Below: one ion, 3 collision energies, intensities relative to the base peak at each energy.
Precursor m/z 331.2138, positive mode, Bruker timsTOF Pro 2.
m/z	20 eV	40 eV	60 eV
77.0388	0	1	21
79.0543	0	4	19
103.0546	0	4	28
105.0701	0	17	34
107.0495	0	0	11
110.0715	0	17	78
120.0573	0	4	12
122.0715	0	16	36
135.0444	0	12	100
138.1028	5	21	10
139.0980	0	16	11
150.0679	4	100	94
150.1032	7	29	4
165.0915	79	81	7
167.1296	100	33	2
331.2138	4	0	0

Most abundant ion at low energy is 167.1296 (C8H15N4+); at high energy it is 135.0444 (C8H7O2+).
Adduct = [M+H]+
Fragments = 167.1296 C8H15N4+; 165.0915 C10H13O2+; 150.1032 C8H12N3+; 139.0980 C6H11N4+; 138.1028 C7H12N3+; 135.0444 C8H7O2+; 122.0715 C6H8N3+; 120.0573 C6H6N3+
Formula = C18H26N4O2
Smiles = COc1ccc(OC)c(C(C)NCc2nnc(C3CCC3)n2C)c1
Name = [(5-cyclobutyl-4-methyl-4H-1,2,4-triazol-3-yl)methyl][1-(2,5-dimethoxyphenyl)ethyl]amine
